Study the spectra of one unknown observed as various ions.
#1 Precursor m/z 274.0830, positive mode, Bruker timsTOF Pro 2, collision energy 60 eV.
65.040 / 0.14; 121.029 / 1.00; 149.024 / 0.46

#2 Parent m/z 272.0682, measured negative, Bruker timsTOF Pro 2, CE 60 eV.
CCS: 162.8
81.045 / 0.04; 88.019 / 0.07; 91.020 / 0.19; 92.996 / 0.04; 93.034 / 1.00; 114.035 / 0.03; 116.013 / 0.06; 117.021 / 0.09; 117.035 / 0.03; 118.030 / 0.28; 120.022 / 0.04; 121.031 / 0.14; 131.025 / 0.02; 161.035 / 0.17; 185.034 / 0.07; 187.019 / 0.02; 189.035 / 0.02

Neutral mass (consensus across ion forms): 273.0757 from 274.0830 as [M+H]+; 273.0755 from 272.0682 as [M-H]-
What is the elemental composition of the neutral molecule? C13H11N3O4
Which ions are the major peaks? from the [M-H]- precursor, 121.031 C7H5O2-, 118.030 C7H4NO-, 93.034 C6H5O-, 91.020 C6H3O-, 88.019 C6H2N-
What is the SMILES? Cc1cc(NC(=O)c2ccc3c(c2)OCO3)nc(=O)[nH]1
